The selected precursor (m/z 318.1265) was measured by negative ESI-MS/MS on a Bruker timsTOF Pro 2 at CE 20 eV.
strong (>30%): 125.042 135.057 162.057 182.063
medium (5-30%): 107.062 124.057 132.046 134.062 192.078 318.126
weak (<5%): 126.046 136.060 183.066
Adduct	[M-H]-
Neutral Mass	319.1332
Formula	C16H18FN3O3
Fragments	182.063 C9H9FNO2-; 135.057 C7H7N2O-; 132.046 C8H6NO-; 125.042 C7H6FO-; 124.057 C7H7FN-; 107.062 C6H7N2-
Rdbe	9
Groups	amide, benzene ring, imidazole, aryl fluoride
Smiles	Cc1ccc(F)c(OCC(=O)NC2(c3ncc[nH]3)CCOC2)c1
